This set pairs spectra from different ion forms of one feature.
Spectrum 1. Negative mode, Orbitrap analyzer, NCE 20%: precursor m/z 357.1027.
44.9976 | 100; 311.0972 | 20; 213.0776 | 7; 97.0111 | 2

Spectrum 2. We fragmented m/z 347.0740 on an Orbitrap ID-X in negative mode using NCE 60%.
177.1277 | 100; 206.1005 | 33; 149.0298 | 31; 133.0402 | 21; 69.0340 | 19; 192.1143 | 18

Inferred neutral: 312.1045 from 357.1027 as [M+HCOO]-, 312.1046 from 347.0740 as [M+Cl]-
Formula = C16H16N4OS
Fragments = from the [M+Cl]- precursor, 133.0402 C7H5N2O-
Smiles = Cn1cc(-c2cc(CNC(=O)Cc3cccs3)ccn2)cn1
